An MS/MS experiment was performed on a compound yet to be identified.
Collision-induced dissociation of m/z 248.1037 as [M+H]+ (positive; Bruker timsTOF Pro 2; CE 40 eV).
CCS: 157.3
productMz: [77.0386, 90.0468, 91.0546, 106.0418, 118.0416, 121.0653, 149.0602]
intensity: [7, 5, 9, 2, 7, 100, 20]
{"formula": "C12H13N3O3", "smiles": "COC(=O)c1ccc(CNc2nnc(C)o2)cc1"}
